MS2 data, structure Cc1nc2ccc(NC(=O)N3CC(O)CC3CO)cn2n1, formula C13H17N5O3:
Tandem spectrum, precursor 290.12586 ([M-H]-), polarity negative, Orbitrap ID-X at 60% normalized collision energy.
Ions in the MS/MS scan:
m (5-30%): [68.05004 78.02177 80.05002 86.02419 114.05547]
s (30-100%): [41.99805 116.07115 147.06694]
